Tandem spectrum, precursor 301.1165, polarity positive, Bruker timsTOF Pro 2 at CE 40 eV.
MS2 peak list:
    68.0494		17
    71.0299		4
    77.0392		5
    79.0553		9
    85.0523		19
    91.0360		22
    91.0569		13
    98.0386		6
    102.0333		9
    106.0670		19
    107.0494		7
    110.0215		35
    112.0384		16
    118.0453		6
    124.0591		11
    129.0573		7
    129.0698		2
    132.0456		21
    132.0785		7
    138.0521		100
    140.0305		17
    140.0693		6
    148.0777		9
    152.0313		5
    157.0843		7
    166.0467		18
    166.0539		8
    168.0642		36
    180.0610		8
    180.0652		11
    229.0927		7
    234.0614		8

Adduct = [M+H-CH3OH]+
Neutral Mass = 332.1348
Precursor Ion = C14H16F3N2O2+
Fragments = 168.0642 C6H9F3NO+; 138.0521 C5H7F3N+; 110.0215 C3H3F3N+; 91.0360 C4H5F2+; 85.0523 C4H7NO+
Formula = C15H19F3N2O3
Rdbe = 6
Groups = amide, methoxy, tertiary amine, benzene ring, morpholine, trifluoromethyl
Smiles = COCc1cccc(NC(=O)C2COCCN2CC(F)(F)F)c1
Name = N-[3-(methoxymethyl)phenyl]-4-(2,2,2-trifluoroethyl)morpholine-3-carboxamide
